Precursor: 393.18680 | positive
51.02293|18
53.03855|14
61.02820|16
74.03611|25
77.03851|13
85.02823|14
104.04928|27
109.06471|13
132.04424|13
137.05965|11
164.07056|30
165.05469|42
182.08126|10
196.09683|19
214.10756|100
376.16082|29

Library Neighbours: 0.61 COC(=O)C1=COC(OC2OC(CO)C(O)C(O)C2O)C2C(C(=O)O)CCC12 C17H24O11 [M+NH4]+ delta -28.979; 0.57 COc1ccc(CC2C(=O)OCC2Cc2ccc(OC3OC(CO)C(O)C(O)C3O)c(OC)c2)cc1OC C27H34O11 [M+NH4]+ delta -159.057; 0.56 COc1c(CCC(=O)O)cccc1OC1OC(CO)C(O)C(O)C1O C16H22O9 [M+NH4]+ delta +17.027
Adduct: [M+NH4]+
Neutral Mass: 375.1529
Candidate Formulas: C16H25NO9 (+0.1 ppm), C17H24ClF2N3O2 (+1.2 ppm), C11H26ClN5O7 (+2.4 ppm); 41 CHNOPSFCl formulas within 5 ppm
Formula: C16H25NO9
Fragments: 376.16082 C16H26NO9+, 214.10756 C10H16NO4+, 165.05469 C9H9O3+, 164.07056 C9H10NO2+, 104.04928 C7H6N+
Rdbe: 5
Smiles: COC1CC(OC2OC(CO)C(O)C(O)C2O)C(=CC#N)C(O)C1OC
Name: Simmondsin
Instrument: Orbitrap ID-X, MSn scans merged into one pseudo-MS2
Collision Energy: NCE 15/20/40/60 merged
